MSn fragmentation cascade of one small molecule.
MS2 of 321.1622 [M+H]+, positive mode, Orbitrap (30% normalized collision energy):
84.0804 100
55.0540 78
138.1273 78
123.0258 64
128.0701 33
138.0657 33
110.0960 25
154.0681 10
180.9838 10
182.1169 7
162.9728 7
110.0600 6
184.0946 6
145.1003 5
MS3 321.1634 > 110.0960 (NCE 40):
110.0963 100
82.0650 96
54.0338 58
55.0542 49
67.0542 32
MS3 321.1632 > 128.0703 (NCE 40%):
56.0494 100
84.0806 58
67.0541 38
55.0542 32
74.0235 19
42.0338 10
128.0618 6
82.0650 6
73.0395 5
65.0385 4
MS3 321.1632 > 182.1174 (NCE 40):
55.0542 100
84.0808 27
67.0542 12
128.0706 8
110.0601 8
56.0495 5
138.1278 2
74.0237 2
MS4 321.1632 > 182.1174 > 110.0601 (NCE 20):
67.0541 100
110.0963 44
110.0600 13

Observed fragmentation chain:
C17H25N2O2S+ -(C10H13NO2S)-> C7H12N+
C17H25N2O2S+ -(C11H15NS)-> C6H10NO2+
C17H25N2O2S+ -(C7H9NS)-> C10H16NO2+ -(C4H8O)-> C6H8NO+
Based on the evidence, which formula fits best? C17H24N2O2S
Translate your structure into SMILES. O=C(NC1CC1c1ccsc1)N1CCC(OC2CCC2)CC1
